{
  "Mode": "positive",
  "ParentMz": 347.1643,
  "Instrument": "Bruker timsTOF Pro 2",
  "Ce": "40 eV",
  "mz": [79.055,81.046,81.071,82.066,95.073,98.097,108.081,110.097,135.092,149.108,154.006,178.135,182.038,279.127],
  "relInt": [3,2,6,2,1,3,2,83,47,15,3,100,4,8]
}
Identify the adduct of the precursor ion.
[M+H]+
What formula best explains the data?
C18H23ClN4O
Propose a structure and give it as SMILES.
O=C(CCN1CCC(Cn2cccn2)CC1)Nc1ccccc1Cl
